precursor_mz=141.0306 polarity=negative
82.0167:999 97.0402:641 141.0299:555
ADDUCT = [M-H]-
NEUTRAL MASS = 142.0378
FORMULA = C5H6N2O3
FRAGMENTS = 97.0402 C4H5N2O-; 82.0167 C3H2N2O-
NEUTRAL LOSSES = CO2 (carbon dioxide) to 97.0402
SMILES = Cn1[nH]cc(C(=O)O)c1=O
INSTRUMENT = Orbitrap ID-X
COLLISION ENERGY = NCE 20
